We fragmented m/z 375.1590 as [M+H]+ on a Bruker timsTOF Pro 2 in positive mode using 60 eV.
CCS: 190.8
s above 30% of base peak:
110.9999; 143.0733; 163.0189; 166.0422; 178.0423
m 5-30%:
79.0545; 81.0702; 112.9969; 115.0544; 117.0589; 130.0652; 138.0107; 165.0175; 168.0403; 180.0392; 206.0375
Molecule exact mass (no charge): 374.1510. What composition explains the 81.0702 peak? C6H9+. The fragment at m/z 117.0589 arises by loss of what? C11H17ClN3O2. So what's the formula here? C19H23ClN4O2. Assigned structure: CCc1c(C(=O)N2CCOCC23CCCC3)nnn1-c1cccc(Cl)c1.
